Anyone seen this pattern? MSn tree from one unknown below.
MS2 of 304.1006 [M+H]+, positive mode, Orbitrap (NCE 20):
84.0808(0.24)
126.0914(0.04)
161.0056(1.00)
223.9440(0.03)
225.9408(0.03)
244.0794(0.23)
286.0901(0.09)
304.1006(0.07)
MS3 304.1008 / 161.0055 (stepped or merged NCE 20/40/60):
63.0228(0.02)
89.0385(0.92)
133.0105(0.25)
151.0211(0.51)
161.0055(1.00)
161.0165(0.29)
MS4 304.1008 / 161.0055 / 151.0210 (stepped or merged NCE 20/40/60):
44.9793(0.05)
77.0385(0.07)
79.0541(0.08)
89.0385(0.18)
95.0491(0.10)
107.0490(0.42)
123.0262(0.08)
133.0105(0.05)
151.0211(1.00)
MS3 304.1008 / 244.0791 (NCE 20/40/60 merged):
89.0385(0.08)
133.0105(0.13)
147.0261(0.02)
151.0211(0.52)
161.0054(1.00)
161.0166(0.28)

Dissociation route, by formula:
C16H18NO3S+, minus C7H13NO2 gives C9H5OS+
C16H18NO3S+, minus C2H4O2 gives C14H14NOS+
Formula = C16H17NO3S
Smiles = O=C(O)CC1CCCCN1C(=O)c1cccc2ccsc12
